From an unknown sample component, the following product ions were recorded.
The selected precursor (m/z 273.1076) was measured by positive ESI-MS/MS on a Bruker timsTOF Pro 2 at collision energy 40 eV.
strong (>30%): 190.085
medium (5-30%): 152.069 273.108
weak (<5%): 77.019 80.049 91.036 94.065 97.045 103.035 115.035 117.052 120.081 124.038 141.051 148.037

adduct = [M+H]+
formula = C10H11F3N6
smiles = C1CCN(c2ccc3nnnn3n2)CC1C(F)(F)F
